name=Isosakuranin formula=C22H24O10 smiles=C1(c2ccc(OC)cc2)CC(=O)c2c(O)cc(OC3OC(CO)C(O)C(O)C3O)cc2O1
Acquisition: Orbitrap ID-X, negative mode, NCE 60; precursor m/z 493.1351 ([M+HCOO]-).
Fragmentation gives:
Product m/z	norm. int.	ion
44.9980	0.07	CHO2-
65.0032	0.03	C4HO-
83.0138	0.04	C4H3O2-
107.0138	0.08	C6H3O2-
136.0168	0.06	C7H4O3-
151.0037	0.20	C7H3O4-
164.0115	0.50	C8H4O4-
175.0762	0.04
177.0193	0.02	C9H5O4-
196.0010	0.04
201.0551	0.02
217.0866	0.03	C13H13O3-
226.0627	0.03	C14H10O3-
241.0863	0.07	C15H13O3-
243.0657	0.16	C14H11O4-
270.0526	0.15	C15H10O5-
285.0760	1.00	C16H13O5-
